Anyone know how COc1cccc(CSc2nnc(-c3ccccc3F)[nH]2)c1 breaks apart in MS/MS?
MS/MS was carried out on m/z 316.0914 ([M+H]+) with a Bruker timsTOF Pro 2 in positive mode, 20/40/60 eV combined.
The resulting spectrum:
77.039 7
78.047 5
91.055 24 C7H7+
106.042 3
121.065 100 C8H9O+
316.092 8 C16H15FN3OS+
CCS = 169.0
